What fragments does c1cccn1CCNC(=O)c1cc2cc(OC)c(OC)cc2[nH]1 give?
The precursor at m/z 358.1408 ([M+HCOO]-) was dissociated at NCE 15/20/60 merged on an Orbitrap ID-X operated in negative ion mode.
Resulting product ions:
66.0347	5
118.0299	7
146.0249	36
160.0406	4
161.0484	5
215.0467	2
254.0942	11
282.0893	30
296.1049	4
297.1122	7
312.1351	100
